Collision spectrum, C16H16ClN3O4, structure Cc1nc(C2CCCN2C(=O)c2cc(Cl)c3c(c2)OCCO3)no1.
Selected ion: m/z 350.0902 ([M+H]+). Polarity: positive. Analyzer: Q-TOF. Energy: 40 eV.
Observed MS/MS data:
| Product m/z | rel_int [%] |
| ----- | ----- |
| 113.016 | 2 |
| 140.974 | 8 |
| 169.006 | 12 |
| 197.001 | 100 |
